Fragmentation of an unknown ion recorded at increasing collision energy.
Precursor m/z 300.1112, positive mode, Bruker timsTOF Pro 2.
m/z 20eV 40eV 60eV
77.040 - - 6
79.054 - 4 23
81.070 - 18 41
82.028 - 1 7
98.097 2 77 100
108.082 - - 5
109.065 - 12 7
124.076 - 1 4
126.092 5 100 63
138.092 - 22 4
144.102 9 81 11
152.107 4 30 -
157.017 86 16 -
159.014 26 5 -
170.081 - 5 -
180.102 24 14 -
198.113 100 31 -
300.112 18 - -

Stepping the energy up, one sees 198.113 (C10H16NO3+) lose its lead to 98.097 (C6H12N+).
ADDUCT	[M+H]+
FRAGMENTS	198.113 C10H16NO3+; 180.102 C10H14NO2+; 157.017 C6H6ClN2O+; 152.107 C9H14NO+; 144.102 C7H14NO2+; 138.092 C8H12NO+; 126.092 C7H12NO+; 109.065 C7H9O+
FORMULA	C13H18ClN3O3
SMILES	CC1CCC(C(=O)O)CN1C(=O)CCn1cc(Cl)cn1
NAME	1-[3-(4-chloro-1H-pyrazol-1-yl)propanoyl]-6-methylpiperidine-3-carboxylic acid
